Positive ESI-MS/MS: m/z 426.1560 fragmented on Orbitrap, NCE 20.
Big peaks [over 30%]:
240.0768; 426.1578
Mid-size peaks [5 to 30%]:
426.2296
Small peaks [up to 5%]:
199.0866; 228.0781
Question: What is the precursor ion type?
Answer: [M+H-H2O]+
Question: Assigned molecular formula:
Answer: C24H21N5O4
Question: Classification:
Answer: Benzodiazines
Question: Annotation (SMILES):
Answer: CC1NC2N(C1=O)c1ccccc1C21CC2C(=O)N(C)C(O1)c1nc3ccccc3c(=O)n12
Question: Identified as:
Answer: Cottoquinazoline F
Question: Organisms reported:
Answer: Aspergillus fischeri
